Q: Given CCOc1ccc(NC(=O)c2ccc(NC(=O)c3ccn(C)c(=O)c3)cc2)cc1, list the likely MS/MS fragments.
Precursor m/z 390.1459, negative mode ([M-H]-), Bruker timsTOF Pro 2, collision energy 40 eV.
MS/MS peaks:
strong (>30%): 226.0748 [C13H10N2O2-]
medium (5-30%): 252.0537 361.1062 [C20H15N3O4-]
weak (<5%): 108.0446 [C6H6NO-] 254.0694 281.0930 [C16H13N2O3-] 390.1459 [C22H20N3O4-]
